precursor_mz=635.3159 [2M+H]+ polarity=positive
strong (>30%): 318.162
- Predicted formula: C17H20FN3O2
- Which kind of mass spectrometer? Bruker timsTOF Pro 2
- Energy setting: 20 eV
- Collision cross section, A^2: 232.9
